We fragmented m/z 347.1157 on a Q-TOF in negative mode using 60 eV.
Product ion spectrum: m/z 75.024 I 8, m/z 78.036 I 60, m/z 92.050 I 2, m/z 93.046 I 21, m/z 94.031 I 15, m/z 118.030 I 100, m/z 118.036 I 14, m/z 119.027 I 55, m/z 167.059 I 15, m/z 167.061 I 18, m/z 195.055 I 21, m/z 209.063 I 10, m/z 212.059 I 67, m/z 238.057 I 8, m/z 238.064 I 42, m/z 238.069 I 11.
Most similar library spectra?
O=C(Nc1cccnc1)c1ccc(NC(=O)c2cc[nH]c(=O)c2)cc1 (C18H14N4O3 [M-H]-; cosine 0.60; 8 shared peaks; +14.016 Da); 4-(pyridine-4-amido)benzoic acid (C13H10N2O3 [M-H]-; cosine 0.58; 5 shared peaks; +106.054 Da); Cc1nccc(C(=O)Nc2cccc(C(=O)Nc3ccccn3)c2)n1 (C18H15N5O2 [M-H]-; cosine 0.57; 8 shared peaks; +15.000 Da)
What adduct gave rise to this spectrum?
[M-H]-
Empirical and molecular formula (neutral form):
C19H16N4O3
Key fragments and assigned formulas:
238.064 C13H8N3O2-; 119.027 C6H3N2O-; 118.030 C7H4NO-; 93.046 C5H5N2-; 78.036 C5H4N-
Translate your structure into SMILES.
COc1ncccc1C(=O)Nc1cccc(C(=O)Nc2ccccn2)c1
